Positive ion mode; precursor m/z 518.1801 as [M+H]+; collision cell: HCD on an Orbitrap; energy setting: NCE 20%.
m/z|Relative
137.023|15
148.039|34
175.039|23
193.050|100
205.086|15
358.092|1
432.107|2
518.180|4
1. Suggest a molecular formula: C29H27NO8
2. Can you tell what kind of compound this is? Benzenoids > Benzene and substituted derivatives > Benzophenones
3. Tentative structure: O=C(O)CCc1cc(C(=O)c2ccc(OC3CCCC3)cc2O)ccc1OCc1ccc2c(=O)[nH]oc2c1
